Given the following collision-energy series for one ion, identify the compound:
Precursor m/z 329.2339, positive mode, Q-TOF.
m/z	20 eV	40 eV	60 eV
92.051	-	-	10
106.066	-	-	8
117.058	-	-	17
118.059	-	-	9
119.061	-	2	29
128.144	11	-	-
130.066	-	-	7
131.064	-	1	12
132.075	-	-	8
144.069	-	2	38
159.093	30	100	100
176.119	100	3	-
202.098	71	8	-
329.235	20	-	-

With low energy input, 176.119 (C10H14N3+) is the prominent product ion; with high energy input, 159.093 (C10H11N2+) is.
adduct	[M+H]+
formula	C19H28N4O
smiles	CCC1CCC(NC(=O)NCCc2nn(C)c3ccccc23)CC1
